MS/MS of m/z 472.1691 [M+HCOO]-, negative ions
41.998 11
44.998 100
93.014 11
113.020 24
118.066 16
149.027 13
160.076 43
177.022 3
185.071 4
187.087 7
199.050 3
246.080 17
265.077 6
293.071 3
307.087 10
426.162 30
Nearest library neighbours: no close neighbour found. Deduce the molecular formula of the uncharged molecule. C23H23F2N3O3. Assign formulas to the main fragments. 426.162 C23H22F2N3O3-, 185.071 C11H9N2O-, 118.066 C8H8N-, 93.014 C6H2F-, 41.998 CNO-. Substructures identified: amide, benzene ring, pyrrolidine, aryl fluoride. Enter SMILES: CC(=O)Nc1ccc2c(c1)CN(C(=O)c1c(F)cccc1F)C(C(=O)N1CCCC1)C2. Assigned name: N-[2-(2,6-DIFLUOROBENZOYL)-3-(PYRROLIDINE-1-CARBONYL)-1,2,3,4-TETRAHYDROISOQUINOLIN-7-YL]ACETAMIDE. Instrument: Orbitrap ID-X, MSn scans merged into one pseudo-MS2. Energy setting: NCE 15/20/40/60 merged.
